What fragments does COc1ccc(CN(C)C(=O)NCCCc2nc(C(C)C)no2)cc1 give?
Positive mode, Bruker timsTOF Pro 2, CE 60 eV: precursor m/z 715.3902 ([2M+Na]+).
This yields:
{121.0655 / 228 = C8H9O+ | 174.0903 / 50 = C11H12NO+ | 176.0437 / 287 = C6H7N3NaO2+ | 218.0910 / 158 = C9H13N3NaO2+ | 327.1435 / 122 = C15H20N4NaO3+ | 369.1900 / 1000 = C18H26N4NaO3+}
Ion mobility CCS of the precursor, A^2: 262.9
